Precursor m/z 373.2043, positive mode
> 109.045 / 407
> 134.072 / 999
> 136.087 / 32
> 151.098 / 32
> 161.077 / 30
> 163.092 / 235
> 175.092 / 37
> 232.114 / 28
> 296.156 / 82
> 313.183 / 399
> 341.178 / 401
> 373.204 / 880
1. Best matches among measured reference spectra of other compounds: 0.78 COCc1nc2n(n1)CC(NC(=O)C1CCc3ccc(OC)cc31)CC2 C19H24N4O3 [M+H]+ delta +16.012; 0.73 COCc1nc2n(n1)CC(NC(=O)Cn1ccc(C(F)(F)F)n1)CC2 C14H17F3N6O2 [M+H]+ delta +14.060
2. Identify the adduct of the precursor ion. [M+H]+
3. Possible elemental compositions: C22H29ClN2O (+0.5 ppm), C20H25FN4O2 (+2.3 ppm), C13H33N4O4PS (+2.7 ppm), C19H29FO6 (+5.9 ppm), C13H22F2N10O (+6.5 ppm); 63 CHNOPSFCl formulas within 10 ppm
4. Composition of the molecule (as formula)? C20H25FN4O2
5. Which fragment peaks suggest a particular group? 109.045 = fluorobenzyl
6. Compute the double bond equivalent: 10
7. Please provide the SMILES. COCc1nc2n(n1)CC(NC(=O)C1(c3ccccc3F)CCCC1)CC2
8. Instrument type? Bruker timsTOF Pro 2
9. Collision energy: stepped 20/40/60 eV
10. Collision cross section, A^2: 189.3
